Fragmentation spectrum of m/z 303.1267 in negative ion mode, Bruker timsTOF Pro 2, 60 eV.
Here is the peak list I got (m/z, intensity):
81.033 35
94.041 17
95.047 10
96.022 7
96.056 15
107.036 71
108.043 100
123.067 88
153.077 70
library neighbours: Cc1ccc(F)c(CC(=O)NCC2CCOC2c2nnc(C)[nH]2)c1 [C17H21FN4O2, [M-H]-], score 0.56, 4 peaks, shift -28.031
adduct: [M-H]-
formula: C15H17FN4O2
fragments: 153.077 C6H9N4O-, 123.067 C5H7N4-, 107.036 C4H3N4-
groups: amide; benzene ring; morpholine; aryl fluoride
smiles: O=C(CCc1ccccc1F)N1CCOC(c2nc[nH]n2)C1
name: 3-(2-fluorophenyl)-1-[2-(1H-1,2,4-triazol-3-yl)morpholin-4-yl]propan-1-one
